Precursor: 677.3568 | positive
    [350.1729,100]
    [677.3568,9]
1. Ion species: [2M+Na]+
2. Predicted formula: C20H25NO3
3. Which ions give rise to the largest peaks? 350.1729 C20H25NNaO3+
4. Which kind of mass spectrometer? Bruker timsTOF Pro 2
5. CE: 20 eV
6. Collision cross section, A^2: 272.2
